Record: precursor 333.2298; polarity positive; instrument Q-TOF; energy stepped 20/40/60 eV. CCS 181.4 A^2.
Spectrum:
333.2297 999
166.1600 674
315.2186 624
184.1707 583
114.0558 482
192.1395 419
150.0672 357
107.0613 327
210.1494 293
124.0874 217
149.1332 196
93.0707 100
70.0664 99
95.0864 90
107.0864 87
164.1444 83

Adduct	[M+H]+
Precursor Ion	C18H29N4O2+
Formula	C18H28N4O2
Rdbe	7
Smiles	CC1CCC(O)C(C2CCCN2C(=O)NCCc2cnccn2)C1
